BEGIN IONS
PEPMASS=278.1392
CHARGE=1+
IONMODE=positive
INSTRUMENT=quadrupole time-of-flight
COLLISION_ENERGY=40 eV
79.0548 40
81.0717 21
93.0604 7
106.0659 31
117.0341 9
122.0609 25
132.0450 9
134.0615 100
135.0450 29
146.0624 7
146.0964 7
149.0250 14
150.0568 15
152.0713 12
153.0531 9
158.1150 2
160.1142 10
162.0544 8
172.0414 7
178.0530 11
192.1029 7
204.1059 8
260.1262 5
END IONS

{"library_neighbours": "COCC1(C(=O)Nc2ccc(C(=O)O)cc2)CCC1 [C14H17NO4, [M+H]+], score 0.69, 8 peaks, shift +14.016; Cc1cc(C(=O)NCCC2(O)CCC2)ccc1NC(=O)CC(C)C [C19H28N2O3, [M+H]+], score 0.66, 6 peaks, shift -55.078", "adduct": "[M+H]+", "neutral_mass": "277.1314", "candidate_formulas": "C15H19NO4 (+1.9 ppm), C10H20ClN5O2 (+4.9 ppm), C9H20N5O3P (+5.6 ppm), C6H18F3N7S (+8.2 ppm); 15 CHNOPSFCl formulas within 10 ppm", "formula": "C15H19NO4", "smiles": "c1(C(=O)O)ccc(NC(=O)C2CCOC(C)C2)cc1C"}
